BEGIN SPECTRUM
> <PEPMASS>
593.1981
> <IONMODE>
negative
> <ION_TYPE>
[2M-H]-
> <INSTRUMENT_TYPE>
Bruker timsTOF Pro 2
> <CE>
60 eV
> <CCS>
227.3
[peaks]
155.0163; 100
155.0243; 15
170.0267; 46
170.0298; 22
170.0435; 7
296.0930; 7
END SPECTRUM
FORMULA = C14H19NO4S
PRECURSOR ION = C28H37N2O8S2-
FRAGMENTS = 170.0267 C7H8NO2S-, 155.0163 C7H7O2S-
SMILES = Cc1ccc(S(=O)(=O)NC2(C(=O)O)CCCCC2)cc1
